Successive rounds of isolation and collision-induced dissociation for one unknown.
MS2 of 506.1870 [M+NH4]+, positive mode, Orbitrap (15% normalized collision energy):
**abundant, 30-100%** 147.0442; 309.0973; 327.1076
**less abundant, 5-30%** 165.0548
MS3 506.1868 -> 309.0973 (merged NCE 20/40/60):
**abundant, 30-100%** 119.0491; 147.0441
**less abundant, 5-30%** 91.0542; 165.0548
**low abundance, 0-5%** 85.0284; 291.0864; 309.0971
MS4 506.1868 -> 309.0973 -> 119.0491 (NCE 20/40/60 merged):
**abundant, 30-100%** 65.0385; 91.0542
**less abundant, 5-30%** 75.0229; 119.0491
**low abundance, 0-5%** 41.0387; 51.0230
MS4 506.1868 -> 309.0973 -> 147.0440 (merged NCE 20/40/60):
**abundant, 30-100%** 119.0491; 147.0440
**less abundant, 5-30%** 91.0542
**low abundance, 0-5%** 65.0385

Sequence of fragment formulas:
C21H32NO13+ -(C6H15NO6)-> C15H17O7+ -(C7H10O6)-> C8H7O+
C21H32NO13+ -(C6H15NO6)-> C15H17O7+ -(C6H10O5)-> C9H7O2+
Suggest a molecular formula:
C21H28O13
Assigned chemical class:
Hydroxycinnamic acids and derivatives
Deduced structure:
O=C(C=Cc1ccc(O)cc1)OCC1OC(OC2(CO)OC(CO)C(O)C2O)C(O)C(O)C1O
